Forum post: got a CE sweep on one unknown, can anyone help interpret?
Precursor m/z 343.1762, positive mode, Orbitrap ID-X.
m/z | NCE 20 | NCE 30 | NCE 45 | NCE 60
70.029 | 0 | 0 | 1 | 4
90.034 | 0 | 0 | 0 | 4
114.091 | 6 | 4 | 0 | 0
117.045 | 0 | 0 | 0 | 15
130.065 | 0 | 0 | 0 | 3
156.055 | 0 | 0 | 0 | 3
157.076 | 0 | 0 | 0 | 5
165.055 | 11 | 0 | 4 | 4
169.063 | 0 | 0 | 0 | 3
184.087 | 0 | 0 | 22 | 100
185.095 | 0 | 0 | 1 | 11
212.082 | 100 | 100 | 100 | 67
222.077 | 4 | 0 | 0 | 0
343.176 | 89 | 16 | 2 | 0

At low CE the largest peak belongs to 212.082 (C12H10N3O+); by high CE, 184.087 (C11H10N3+) is largest.
- Which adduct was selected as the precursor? [M+H]+
- Fragment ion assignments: 212.082 C12H10N3O+, 185.095 C11H11N3+, 184.087 C11H10N3+
- Identify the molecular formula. C18H22N4O3
- 2D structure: O=C(c1ccc(-c2n[nH]c(C3CC3)n2)cc1)N1CCOCC1CCO
